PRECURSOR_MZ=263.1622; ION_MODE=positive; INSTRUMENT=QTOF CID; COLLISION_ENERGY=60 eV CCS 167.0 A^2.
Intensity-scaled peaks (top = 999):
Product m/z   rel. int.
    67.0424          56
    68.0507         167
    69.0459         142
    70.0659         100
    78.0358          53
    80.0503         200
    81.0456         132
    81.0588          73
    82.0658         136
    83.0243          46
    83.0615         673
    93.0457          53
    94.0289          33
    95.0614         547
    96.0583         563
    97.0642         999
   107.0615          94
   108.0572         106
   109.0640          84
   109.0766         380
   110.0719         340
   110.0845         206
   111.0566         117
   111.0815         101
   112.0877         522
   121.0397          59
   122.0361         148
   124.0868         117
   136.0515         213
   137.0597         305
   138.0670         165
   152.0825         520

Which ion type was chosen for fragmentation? [M+H]+. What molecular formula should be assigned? C12H18N6O. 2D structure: c1c(NC(=O)Nc2c(C)nn(C)c2C)nn(C)c1C.
